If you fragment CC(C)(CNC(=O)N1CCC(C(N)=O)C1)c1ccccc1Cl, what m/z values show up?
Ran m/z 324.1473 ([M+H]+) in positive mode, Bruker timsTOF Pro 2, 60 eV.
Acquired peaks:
[
	98.0603=100
	70.0654=64
	125.0157=60
	86.0601=58
	69.0339=18
	115.0872=9
	68.0495=8
	89.0388=8
	110.9995=8
	96.0450=7
	124.0396=6
]
